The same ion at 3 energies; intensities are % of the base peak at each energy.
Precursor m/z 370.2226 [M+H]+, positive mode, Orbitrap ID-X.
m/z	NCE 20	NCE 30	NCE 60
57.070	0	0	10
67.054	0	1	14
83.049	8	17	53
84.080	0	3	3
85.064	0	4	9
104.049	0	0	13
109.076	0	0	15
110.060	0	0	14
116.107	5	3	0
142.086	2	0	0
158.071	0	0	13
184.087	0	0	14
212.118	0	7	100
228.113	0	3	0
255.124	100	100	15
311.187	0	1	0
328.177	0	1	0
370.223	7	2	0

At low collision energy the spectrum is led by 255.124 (C14H15N4O+); at high energy, 212.118 (C13H14N3+) takes over.
1. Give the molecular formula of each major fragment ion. 255.124 C14H15N4O+, 212.118 C13H14N3+, 184.087 C11H10N3+, 158.071 C9H8N3+, 110.060 C6H8NO+, 109.076 C6H9N2+, 83.049 C5H7O+, 67.054 C5H7+
2. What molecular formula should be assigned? C20H27N5O2
3. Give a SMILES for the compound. CN(C(=O)N1CCC(c2nc(-c3ccccc3)n[nH]2)CC1)C1CCOCC1
